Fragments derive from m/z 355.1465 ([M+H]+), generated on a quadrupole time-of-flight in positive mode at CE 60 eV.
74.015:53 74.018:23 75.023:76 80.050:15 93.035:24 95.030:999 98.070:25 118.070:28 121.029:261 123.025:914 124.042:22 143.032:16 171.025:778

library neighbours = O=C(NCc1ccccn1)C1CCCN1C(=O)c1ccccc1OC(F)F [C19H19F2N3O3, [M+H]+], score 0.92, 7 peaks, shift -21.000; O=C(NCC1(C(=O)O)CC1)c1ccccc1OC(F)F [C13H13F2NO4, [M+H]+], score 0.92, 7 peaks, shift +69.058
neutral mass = 354.1391
formula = C17H20F2N2O4
smiles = C(F)(F)Oc1ccccc1C(=O)N1CCCC1C(=O)N1CC(CO)C1
